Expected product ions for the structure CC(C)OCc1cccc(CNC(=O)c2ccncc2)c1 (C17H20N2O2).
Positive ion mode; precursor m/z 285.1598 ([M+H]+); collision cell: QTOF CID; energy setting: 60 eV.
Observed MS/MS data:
119.074 (rel. 8) (C8H9N+); 118.066 (rel. 8) (C8H8N+); 106.030 (rel. 26) (C6H4NO+); 105.070 (rel. 16) (C8H9+); 103.055 (rel. 14) (C8H7+); 92.062 (rel. 8) (C7H8+);
91.055 (rel. 19) (C7H7+); 80.050 (rel. 15) (C5H6N+); 79.054 (rel. 18) (C6H7+); 79.042 (rel. 20) (C5H5N+); 78.034 (rel. 100) (C5H4N+); 77.039 (rel. 40) (C6H5+)
CCS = 167.5
